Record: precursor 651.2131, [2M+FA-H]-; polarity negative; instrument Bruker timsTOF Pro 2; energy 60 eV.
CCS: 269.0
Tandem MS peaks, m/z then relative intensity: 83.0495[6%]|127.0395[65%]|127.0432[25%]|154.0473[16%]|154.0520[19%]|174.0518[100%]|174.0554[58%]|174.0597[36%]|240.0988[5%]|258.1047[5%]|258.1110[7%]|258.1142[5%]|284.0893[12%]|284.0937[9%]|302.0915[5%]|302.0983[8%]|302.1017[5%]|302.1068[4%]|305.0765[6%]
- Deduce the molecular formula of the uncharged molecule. C14H16F3NO3
- Functional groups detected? carboxylic acid, amide, benzene ring, trifluoromethyl
- Any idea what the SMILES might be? Cc1ccc(C(F)(F)F)cc1NC(=O)CC(C)(C)C(=O)O
